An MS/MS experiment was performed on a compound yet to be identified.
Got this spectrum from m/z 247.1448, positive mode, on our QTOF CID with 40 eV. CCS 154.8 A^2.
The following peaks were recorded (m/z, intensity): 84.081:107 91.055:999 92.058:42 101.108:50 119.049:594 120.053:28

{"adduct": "[M+H]+", "formula": "C14H18N2O2", "smiles": "NCC1CCN(C(=O)C2COc3ccccc32)C1"}
